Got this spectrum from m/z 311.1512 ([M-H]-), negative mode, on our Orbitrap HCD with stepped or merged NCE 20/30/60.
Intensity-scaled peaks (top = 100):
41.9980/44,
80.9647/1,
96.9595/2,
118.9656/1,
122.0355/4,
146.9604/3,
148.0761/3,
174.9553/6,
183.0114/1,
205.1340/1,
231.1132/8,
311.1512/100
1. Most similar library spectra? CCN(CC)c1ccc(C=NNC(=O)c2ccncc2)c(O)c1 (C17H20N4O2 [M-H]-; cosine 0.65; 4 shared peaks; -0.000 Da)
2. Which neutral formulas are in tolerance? C13H25FO7 (+0.1 ppm), C17H20N4O2 (-0.5 ppm), C8H22FN8O2P (-0.8 ppm), C16H24O6 (+3.8 ppm); 17 CHNOPSFCl formulas within 5 ppm
3. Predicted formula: C17H20N4O2
4. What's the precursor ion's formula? C17H19N4O2-
5. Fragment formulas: 231.1132 C13H15N2O2-, 122.0355 C5H4N3O-, 41.9980 CNO-
6. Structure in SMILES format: Cc1ccc(C(=O)NCCCNC(=O)c2cnccn2)cc1C
